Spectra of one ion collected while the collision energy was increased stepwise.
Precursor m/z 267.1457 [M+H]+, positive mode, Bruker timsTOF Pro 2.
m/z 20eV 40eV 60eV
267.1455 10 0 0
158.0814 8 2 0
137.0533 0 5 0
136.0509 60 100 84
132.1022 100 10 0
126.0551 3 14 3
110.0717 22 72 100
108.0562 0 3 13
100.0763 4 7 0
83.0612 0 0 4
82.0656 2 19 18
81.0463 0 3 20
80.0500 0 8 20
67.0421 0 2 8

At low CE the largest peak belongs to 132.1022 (C6H14NO2+); by high CE, 110.0717 (C5H8N3+) is largest.
1. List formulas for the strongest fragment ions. 136.0509 C6H6N3O+; 132.1022 C6H14NO2+; 126.0551 C6H8NO2+; 110.0717 C5H8N3+; 108.0562 C5H6N3+; 82.0656 C5H8N+; 81.0463 C4H5N2+; 80.0500 C5H6N+
2. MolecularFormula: C12H18N4O3
3. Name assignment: (2S,4S)-2-(hydroxymethyl)-4-methoxy-N-(3-methylpyridazin-4-yl)pyrrolidine-1-carboxamide
4. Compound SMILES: C(=O)(Nc1ccnnc1C)N1CC(OC)CC1CO
